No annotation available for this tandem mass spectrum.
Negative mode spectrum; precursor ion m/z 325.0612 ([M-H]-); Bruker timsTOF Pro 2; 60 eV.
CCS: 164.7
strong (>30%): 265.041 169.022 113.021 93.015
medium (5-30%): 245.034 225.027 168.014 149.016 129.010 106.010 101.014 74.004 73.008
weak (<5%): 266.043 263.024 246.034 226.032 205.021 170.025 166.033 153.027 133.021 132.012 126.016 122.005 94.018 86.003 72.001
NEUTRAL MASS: 326.0678
PRECURSOR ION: C15H9F4N2O2-
FRAGMENTS: 265.041 C15H6FN2O2-, 245.034 C13H4F3N2-, 169.022 C7H3F2N2O-, 149.016 C7H2FN2O-, 113.021 C6H3F2-, 106.010 C6HFN-, 93.015 C6H2F-, 73.008 C6H-
FORMULA: C15H10F4N2O2
SMILES: Fc1cc(F)cc(C(=O)Nc2cc(F)c(F)cc2NC(C)=O)c1
